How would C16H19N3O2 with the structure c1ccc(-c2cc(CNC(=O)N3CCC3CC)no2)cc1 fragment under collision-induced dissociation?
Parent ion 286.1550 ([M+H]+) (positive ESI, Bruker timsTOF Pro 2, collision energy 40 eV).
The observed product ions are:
105.0341 999
130.0656 912 C9H8N+
103.0548 417
158.0609 274 C10H8NO+
77.0393 226 C6H5+
69.0703 113 C5H9+
146.0606 106 C9H8NO+
84.0815 91 C5H10N+
201.0666 89 C11H9N2O2+
91.0547 72
128.0503 68 C9H6N+
175.0871 56 C10H11N2O+
80.0136 39 C4H2NO+
112.0770 32 C6H10NO+
131.0496 31
70.0657 27 C4H8N+
176.0708 25
